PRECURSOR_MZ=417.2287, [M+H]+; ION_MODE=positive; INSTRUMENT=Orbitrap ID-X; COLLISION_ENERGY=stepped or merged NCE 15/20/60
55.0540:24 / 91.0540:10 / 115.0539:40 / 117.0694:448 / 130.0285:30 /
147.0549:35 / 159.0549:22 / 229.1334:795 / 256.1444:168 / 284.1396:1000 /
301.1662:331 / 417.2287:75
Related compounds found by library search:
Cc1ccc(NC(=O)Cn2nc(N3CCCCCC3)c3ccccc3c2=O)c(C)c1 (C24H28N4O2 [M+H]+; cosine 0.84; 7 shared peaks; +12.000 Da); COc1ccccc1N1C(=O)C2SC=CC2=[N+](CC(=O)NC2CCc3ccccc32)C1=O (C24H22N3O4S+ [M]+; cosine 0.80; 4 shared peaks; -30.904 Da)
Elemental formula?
C25H28N4O2
What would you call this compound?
2-[4-(AZEPAN-1-YL)-1-OXO-1,2-DIHYDROPHTHALAZIN-2-YL]-N-(2,3-DIHYDRO-1H-INDEN-1-YL)ACETAMIDE
Structure, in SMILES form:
c1cccc2c1CCC2NC(=O)Cn1nc(N2CCCCCC2)c2ccccc2c1=O
